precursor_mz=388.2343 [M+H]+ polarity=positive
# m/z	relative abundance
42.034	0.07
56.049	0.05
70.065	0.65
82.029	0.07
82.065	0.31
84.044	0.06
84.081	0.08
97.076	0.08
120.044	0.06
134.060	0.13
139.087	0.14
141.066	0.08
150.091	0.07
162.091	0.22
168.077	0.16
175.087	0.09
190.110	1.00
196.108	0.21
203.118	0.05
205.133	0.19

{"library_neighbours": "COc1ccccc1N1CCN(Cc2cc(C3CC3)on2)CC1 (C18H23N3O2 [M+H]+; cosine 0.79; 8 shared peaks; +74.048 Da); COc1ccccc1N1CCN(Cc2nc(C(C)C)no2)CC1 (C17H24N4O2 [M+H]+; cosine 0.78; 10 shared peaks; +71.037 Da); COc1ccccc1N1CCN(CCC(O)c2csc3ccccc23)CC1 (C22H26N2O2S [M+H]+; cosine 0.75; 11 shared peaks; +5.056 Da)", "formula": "C20H29N5O3", "fragments": "205.133 C12H17N2O+, 196.108 C9H14N3O2+, 190.110 C11H14N2O+, 168.077 C7H10N3O2+, 162.091 C10H12NO+, 134.060 C8H8NO+, 82.065 C5H8N+, 70.065 C4H8N+", "class": "Piperazines", "name": "urapidil", "smiles": "COc1ccccc1N1CCN(CCCNc2cc(=O)n(C)c(=O)n2C)CC1", "instrument": "Orbitrap ID-X", "collision_energy": "NCE 60%"}
